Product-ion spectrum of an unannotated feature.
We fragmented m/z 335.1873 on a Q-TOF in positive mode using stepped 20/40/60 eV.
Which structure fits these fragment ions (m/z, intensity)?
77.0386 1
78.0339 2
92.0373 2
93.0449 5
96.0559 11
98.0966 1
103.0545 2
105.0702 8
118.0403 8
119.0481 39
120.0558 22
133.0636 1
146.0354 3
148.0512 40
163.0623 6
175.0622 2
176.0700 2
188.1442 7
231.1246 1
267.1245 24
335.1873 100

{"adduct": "[M+H]+", "neutral_mass": "334.1794", "fragments": "267.1245 C15H15N4O+; 148.0512 C7H6N3O+; 120.0558 C6H6N3+; 119.0481 C8H7O+; 105.0702 C8H9+", "formula": "C20H22N4O", "groups": "amide; benzene ring; pyridine", "name": "N-cyclopentyl-N-(2-phenylethyl)-[1,2,4]triazolo[4,3-a]pyridine-6-carboxamide", "smiles": "O=C(c1ccc2nncn2c1)N(CCc1ccccc1)C1CCCC1"}
